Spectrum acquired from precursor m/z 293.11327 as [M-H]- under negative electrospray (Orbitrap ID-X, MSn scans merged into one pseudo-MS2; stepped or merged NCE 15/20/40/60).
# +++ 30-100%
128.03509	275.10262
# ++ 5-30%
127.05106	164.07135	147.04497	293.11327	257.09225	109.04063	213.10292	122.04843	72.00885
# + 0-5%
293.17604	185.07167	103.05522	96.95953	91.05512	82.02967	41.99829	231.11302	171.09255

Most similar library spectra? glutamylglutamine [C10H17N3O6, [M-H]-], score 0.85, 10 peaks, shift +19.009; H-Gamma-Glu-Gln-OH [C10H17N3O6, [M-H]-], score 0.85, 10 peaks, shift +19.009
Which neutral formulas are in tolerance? C9H18F4N2O4 (+0.9 ppm), C12H20F2N2O2S (-2.8 ppm), C14H18N2O5 (-3.5 ppm), C12H17F3N2O3 (+4.8 ppm), C20H16F2 (-5.0 ppm); 13 CHNOPSFCl formulas within 5 ppm
Formula: C14H18N2O5
Main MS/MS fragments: 275.10262 C14H15N2O4-, 164.07135 C9H10NO2-, 147.04497 C9H7O2-, 128.03509 C5H6NO3-, 127.05106 C5H7N2O2-
Sum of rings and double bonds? 7
Compound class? Carboxylic acids and derivatives / Amino acids, peptides, and analogues
How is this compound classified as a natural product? Amino acids and Peptides > Small peptides
Propose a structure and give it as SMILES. NC(CCC(=O)NC(Cc1ccccc1)C(=O)O)C(=O)O
Putative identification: H-gamma-glu-phe-oh
Taxonomic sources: Allium sativum, Allium cepa
